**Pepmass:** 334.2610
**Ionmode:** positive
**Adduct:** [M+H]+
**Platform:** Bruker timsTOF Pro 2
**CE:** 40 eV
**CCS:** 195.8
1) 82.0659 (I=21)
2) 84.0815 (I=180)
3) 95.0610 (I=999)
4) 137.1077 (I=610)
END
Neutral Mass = 333.2529
Precursor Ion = C18H32N5O+
Formula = C18H31N5O
Rdbe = 6
Smiles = Cc1nn(C(C)C)cc1CN1CCN(C(=O)C2CCCN2C)CC1
